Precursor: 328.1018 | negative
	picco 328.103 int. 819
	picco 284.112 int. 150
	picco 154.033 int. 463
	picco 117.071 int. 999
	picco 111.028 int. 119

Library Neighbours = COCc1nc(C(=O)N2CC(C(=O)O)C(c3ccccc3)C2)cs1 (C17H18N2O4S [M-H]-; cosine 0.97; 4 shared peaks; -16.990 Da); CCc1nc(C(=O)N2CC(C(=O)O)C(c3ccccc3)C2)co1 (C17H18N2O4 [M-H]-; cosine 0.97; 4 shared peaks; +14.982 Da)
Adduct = [M-H]-
Candidate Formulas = C16H13F2N5O (+0.8 ppm), C18H19NO3S (+1.6 ppm), C10H24ClN5OS2 (-6.1 ppm); 58 CHNOPSFCl formulas within 10 ppm
Formula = C18H19NO3S
Smiles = Cc1cc(C(=O)N2CC(C(=O)O)C(c3ccccc3)C2)sc1C
Instrument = Bruker timsTOF Pro 2
Collision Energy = 20 eV
Ccs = 187.7
